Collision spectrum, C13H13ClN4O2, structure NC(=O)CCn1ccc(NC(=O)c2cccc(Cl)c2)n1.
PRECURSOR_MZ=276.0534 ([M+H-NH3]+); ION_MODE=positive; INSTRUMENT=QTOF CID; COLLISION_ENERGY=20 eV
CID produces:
138.994 3
204.030 6
222.044 100
234.045 17
276.054 28
CCS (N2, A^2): 161.3
